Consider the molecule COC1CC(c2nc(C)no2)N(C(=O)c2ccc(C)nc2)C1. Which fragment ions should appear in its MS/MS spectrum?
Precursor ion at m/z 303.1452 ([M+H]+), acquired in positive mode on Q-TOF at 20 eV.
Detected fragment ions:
**intense (> 30 %)** 303.146 / 120.045
**moderate (5–30 %)** 219.114 / 92.050
